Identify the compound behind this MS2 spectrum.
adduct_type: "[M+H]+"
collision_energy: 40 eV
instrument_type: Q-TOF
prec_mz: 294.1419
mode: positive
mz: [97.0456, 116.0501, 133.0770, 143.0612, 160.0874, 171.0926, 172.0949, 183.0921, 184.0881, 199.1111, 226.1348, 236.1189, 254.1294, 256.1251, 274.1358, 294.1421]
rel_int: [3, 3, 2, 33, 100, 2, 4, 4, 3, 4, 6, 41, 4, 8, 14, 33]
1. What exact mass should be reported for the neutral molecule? 293.1340
2. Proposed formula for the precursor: C15H18F2N3O+
3. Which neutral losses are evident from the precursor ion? FH (hydrogen fluoride) to 274.1358
4. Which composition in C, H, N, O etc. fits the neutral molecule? C15H17F2N3O
5. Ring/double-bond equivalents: 8
6. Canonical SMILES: Cc1ccc2ncnc(NC3CCCC(F)(F)C3O)c2c1
